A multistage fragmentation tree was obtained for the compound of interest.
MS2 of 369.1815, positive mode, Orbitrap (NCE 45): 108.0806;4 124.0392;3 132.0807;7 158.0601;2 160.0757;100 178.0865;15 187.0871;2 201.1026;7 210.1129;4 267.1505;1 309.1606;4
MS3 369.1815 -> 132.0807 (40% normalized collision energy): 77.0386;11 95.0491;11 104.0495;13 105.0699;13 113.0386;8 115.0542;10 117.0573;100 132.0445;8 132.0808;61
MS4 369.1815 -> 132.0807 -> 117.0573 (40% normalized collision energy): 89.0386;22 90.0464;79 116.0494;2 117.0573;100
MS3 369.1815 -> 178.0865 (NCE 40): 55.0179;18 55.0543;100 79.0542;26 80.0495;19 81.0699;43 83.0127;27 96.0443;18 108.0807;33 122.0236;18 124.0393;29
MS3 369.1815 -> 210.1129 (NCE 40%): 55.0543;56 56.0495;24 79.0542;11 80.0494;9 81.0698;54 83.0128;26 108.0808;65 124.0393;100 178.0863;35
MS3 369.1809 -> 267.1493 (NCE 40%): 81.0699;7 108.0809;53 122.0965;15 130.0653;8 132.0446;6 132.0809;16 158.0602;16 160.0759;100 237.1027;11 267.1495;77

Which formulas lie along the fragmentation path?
C21H25N2O4+ -(C12H15NO4)-> C9H10N+ -(CH3)-> C8H7N+
C21H25N2O4+ -(C11H13NO2)-> C10H12NO2+
C21H25N2O4+ -(C10H9NO)-> C11H16NO3+
C21H25N2O4+ -(C4H6O3)-> C17H19N2O+
Q: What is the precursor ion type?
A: [M+H]+
Q: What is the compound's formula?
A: C21H24N2O4
Q: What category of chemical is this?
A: Indolizidines
Q: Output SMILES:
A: COC(=O)C1=COC(C)C2CN3CCC4(C(=O)Nc5ccccc54)C3CC12
Q: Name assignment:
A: Mitraphylline
